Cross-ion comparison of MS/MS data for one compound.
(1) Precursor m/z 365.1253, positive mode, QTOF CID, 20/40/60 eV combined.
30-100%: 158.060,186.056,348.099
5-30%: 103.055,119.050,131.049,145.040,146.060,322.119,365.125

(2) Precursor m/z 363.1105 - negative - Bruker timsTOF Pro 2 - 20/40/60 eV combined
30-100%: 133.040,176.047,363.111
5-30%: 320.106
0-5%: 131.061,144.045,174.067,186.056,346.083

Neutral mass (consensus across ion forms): 364.1180 from 365.1253 as [M+H]+; 364.1178 from 363.1105 as [M-H]-
formula: C19H16N4O4
fragments: from the [M+H]+ precursor, 348.099 C19H14N3O4+, 186.056 C11H8NO2+, 158.060 C10H8NO+, 146.060 C9H8NO+, 103.055 C8H7+
smiles: NC(=O)Nc1cccc(NC(=O)c2cc(-c3ccc4c(c3)CCO4)no2)c1
